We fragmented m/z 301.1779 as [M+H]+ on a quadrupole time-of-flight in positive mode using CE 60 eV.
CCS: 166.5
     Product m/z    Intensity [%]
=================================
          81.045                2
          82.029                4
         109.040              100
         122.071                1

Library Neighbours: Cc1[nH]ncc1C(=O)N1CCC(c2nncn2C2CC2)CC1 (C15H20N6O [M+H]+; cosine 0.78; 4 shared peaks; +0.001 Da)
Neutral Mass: 300.1699
Formula: C15H20N6O
Fragments: 109.040 C5H5N2O+, 82.029 C4H4NO+
Rdbe: 9
Smiles: n1nc(C)ccc1N1CCCN(C(=O)c2cnn(C)c2)CC1
